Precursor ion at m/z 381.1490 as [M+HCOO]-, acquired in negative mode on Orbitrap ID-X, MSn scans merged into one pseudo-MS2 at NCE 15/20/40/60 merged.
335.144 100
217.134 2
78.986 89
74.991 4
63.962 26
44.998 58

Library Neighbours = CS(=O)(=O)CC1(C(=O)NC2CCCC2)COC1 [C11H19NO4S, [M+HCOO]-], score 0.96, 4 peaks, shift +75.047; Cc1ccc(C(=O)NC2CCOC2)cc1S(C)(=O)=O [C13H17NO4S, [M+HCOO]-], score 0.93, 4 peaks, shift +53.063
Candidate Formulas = C17H24N2O3S (+0.1 ppm), C10H18F6N6 (+3.2 ppm), C14H22F2N2O5 (+3.3 ppm); 24 CHNOPSFCl formulas within 5 ppm
Formula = C17H24N2O3S
Precursor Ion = C18H25N2O5S-
Neutral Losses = CH2O2 (formic acid from the adduct) to 335.144
Groups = sulfone, urea, benzene ring, piperidine
Smiles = O=C(NC1CCS(=O)(=O)C1)N1CCC(Cc2ccccc2)CC1
